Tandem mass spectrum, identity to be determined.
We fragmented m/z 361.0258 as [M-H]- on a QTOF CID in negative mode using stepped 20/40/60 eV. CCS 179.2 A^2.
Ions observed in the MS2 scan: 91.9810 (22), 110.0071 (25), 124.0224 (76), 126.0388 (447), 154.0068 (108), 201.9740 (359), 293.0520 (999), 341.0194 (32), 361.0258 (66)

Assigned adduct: [M-H]-. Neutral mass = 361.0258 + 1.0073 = 362.0331 Da.
Mass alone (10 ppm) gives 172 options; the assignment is C14H16ClFN2O2S2, error +1.4 ppm, RDBE 7.
MS2 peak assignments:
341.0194 C14H14ClN2O2S2-, loss of hydrogen fluoride (FH)
201.9740 C7H5ClNO2S-, loss of C7H10FNS
126.0388 C6H8NS-, loss of C8H7ClFNO2S
124.0224 C6H6NS-, loss of C8H9ClFNO2S
For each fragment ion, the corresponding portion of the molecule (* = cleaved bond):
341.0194 *c1ccc(Cl)cc1CS(=O)(=O)NCCc1ncc(CC)s1
201.9740 *NS(=O)(=O)Cc1cc(Cl)ccc1*
126.0388 *Cc1ncc(CC)s1
124.0224 *Cc1ncc(CC)s1
It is 1-(5-chloro-2-fluorophenyl)-N-[2-(5-ethyl-1,3-thiazol-2-yl)ethyl]methanesulfonamide, C14H16ClFN2O2S2; SMILES string c1nc(CCNS(=O)(=O)Cc2cc(Cl)ccc2F)sc1CC.
